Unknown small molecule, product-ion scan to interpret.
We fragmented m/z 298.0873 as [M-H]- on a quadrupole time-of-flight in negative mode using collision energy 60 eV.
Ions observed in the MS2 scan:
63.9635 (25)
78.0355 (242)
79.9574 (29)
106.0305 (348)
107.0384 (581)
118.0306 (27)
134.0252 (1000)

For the [M-H]- case the neutral comes to 298.0873 + 1.0073 = 299.0946 Da.
Elemental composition C12H17N3O4S (+2.0 ppm, RDBE 6), picked from 42 formulas within 10 ppm.
My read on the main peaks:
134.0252 C7H4NO2-, loss of C5H12N2O2S
107.0384 C6H5NO-, loss of C6H11N2O3S
106.0305 C6H4NO-, loss of C6H12N2O3S
78.0355 C5H4N-, loss of C7H12N2O4S
Cleaved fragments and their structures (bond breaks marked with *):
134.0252 *Oc1ccc(NC(*)=O)cc1
107.0384 *Nc1ccc(O*)cc1
106.0305 *Nc1ccc(O*)cc1
Identified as COc1ccc(NC(=O)CN2CCCNS2(=O)=O)cc1 (molecular formula C12H17N3O4S).
